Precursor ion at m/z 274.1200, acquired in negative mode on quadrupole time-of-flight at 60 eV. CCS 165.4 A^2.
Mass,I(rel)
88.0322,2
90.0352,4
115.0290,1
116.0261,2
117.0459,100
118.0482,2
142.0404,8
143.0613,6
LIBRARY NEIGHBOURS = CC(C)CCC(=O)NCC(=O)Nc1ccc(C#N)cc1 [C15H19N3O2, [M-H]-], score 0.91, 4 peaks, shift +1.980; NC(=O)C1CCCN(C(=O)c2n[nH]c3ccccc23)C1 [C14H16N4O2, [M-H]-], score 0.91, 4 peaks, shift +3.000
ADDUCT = [M-H]-
FORMULA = C14H17N3O3
FRAGMENTS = 142.0404 C8H4N3-; 117.0459 C7H5N2-; 90.0352 C6H4N-
GROUPS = amide, alcohol, benzene ring, pyrazole
SMILES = C1CC(CO)(NC(=O)c2n[nH]c3ccccc23)CCO1
